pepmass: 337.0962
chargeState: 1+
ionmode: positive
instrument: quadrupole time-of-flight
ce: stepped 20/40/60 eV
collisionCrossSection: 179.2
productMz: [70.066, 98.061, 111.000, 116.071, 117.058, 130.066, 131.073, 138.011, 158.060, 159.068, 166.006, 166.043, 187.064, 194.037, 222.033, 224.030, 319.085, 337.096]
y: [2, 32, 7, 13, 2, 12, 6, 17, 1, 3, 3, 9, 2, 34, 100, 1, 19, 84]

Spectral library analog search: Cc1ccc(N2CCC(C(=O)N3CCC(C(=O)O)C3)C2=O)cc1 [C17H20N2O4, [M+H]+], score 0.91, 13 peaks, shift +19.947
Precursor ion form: [M+H]+
Candidate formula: C16H17ClN2O4
Which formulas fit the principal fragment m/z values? 319.085 C16H16ClN2O3+, 222.033 C11H9ClNO2+, 194.037 C10H9ClNO+, 166.043 C9H9ClN+, 138.011 C7H5ClN+, 130.066 C9H8N+, 116.071 C5H10NO2+, 98.061 C5H8NO+
Elucidated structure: O=C(O)C1CCN(C(=O)C2CCN(c3ccc(Cl)cc3)C2=O)C1
